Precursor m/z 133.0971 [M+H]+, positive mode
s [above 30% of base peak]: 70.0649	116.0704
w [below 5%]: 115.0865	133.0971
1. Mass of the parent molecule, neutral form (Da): 132.0899
2. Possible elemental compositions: C5H12N2O2 (-0.4 ppm)
3. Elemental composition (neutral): C5H12N2O2
4. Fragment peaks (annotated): 116.0704 C5H10NO2+, 115.0865 C5H11N2O+, 70.0649 C4H8N+
5. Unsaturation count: 1
6. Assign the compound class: Amino acids, peptides, and analogues
7. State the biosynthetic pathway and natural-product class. Amino acids and Peptides > Small peptides > Aminoacids
8. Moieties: carboxylic acid, primary amine
9. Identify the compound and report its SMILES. NCCCC(N)C(=O)O
10. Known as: D-ornithine
11. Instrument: Orbitrap ID-X
12. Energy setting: 20% (normalized)
